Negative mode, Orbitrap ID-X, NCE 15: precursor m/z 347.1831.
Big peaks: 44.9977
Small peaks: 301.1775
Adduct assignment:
[M+HCOO]-
Formula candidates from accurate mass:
C20H24F2 (+1.0 ppm), C15H22N6O (-2.0 ppm), C14H26N2O5 (+2.4 ppm), C17H31ClS (+4.6 ppm); 8 CHNOPSFCl formulas within 5 ppm
Which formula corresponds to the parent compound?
C15H22N6O
What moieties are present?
amide; pyrrolidine; pyrazole; pyrimidine
Can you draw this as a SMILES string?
Cn1ncc2c(N3CCC(C(=O)NC(C)(C)C)C3)ncnc21
